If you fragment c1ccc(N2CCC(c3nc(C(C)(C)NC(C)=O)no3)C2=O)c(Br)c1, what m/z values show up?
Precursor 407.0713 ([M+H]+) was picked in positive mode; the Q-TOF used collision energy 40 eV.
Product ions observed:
large (> 30 %) | 265.985	237.987 [C10H9BrNO+]	187.064 [C9H7N4O+]	159.068 [C8H7N4+]
medium (5–30 %) | 347.055 [C15H16BrN4O+]	267.976	267.970	183.976 [C7H7BrN+]	151.087 [C8H11N2O+]	130.064 [C9H8N+]	125.072 [C6H9N2O+]	100.076 [C5H10NO+]	69.034 [C4H5O+]
CCS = 184.5
